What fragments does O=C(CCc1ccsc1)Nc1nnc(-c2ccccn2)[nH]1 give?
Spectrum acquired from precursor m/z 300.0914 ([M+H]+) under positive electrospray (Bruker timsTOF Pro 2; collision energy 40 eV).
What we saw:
97.011 <18> C5H5S+, 105.045 <5>, 107.061 <16>, 111.027 <7> C6H7S+, 121.011 <3> C7H5S+, 162.078 <100> C7H8N5+
CCS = 169.4
